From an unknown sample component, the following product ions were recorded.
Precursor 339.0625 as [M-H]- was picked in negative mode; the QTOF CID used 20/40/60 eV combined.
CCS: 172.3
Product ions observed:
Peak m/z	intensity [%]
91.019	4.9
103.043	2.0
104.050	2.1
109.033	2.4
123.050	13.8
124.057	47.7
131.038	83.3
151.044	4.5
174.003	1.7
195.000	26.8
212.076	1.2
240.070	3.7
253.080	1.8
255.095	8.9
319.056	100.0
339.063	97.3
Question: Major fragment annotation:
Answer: 319.056 C15H12FN2O3S-, 131.038 C8H5NO-, 124.057 C7H7FN-
Question: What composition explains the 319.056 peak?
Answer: C15H12FN2O3S-
Question: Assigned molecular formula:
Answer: C15H14F2N2O3S
Question: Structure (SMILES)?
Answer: c1c(S(=O)(=O)Nc2ccc(C)c(F)c2)ccc(F)c1NC(C)=O
